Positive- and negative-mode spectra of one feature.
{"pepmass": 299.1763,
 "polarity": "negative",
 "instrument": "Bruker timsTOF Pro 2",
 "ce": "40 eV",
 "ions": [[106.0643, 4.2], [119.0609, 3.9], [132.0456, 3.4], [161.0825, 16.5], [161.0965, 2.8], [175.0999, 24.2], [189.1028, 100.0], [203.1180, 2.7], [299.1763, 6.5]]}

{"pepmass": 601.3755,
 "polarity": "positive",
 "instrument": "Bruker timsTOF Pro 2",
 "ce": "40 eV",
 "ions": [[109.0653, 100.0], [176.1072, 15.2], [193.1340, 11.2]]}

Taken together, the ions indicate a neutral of 300.1836 from 299.1763 as [M-H]-, 300.1841 from 601.3755 as [2M+H]+.
State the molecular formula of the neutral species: C18H24N2O2
Formula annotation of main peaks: from the [2M+H]+ precursor, 193.1340 C11H17N2O+, 176.1072 C11H14NO+, 109.0653 C7H9O+
Any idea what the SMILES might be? CCc1ccc(CNCc2cccc(NC(=O)C(C)C)c2)o1
